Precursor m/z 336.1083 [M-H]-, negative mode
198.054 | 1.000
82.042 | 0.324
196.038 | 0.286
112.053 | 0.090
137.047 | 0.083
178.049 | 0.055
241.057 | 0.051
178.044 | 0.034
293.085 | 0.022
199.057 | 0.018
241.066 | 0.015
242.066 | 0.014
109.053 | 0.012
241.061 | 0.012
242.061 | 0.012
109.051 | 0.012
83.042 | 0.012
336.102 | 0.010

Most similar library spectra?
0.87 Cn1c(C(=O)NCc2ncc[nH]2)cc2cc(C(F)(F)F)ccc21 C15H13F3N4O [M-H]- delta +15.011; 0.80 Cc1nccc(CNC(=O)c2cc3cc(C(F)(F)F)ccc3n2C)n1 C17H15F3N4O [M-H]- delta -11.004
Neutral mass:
337.1150
State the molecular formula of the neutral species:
C15H14F3N5O
What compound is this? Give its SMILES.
Cc1nc(CNC(=O)c2cc3cc(C(F)(F)F)ccc3n2C)n[nH]1
MS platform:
Bruker timsTOF Pro 2
Energy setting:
40 eV
CCS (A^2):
178.2
